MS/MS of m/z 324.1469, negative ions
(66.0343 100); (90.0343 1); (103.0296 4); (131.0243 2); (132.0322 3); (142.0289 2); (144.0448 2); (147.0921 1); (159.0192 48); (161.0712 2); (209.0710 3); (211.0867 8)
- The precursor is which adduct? [M-H]-
- Neutral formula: C17H19N5O2
- Main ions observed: 66.0343 C4H4N-
- Suggested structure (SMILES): N(C(=O)CCn1cccc1)c1ccc2nnn(C(C)C)c(=O)c2c1
- MS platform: Orbitrap ID-X
- Energy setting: NCE 60
